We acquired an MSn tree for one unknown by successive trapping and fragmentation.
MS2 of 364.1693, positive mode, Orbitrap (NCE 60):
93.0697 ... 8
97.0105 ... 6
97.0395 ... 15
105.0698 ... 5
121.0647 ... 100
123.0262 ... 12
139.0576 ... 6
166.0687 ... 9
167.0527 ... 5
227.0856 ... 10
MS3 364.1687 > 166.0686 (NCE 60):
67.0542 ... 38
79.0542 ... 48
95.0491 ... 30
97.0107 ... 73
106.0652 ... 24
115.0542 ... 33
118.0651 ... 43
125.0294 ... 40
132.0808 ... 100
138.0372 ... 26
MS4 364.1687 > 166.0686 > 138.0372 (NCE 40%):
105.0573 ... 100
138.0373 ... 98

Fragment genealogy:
C18H26N3O3S+ -(C9H14N2O3)-> C9H12NS+ -(C2H4)-> C7H8NS+
Precursor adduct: [M+H]+
Formula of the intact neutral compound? C18H25N3O3S
Can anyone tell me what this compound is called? Biotinyl tyramide
Assigned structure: c1cc(CCNC(=O)CCCCC2SCC3NC(=O)NC32)ccc1O
